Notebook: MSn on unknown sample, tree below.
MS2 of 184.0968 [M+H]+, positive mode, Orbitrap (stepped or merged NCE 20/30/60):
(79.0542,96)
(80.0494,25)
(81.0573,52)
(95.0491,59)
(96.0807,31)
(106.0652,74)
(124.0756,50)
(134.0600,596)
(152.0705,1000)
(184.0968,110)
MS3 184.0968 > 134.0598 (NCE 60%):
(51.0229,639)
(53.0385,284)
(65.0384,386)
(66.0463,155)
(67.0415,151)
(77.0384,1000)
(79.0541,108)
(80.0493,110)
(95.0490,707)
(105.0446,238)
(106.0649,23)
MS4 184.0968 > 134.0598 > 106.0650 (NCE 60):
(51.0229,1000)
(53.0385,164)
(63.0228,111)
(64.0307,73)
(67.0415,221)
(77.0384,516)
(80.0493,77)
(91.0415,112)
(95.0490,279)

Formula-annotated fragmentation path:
C9H14NO3+ -(CH6O2)-> C8H8NO+ -(CO)-> C7H8N+
Provide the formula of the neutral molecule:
C9H13NO3
Proposed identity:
Ginkgotoxin
Structure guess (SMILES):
COCc1c(CO)cnc(C)c1O
